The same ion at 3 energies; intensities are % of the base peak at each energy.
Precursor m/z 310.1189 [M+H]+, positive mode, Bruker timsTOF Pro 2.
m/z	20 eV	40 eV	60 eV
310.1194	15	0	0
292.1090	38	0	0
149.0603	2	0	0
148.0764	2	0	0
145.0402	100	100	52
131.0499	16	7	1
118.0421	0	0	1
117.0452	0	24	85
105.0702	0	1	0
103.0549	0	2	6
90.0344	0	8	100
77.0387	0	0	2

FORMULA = C17H15N3O3
SMILES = O=C(O)c1ccc(CCNC(=O)c2cccc3cn[nH]c23)cc1
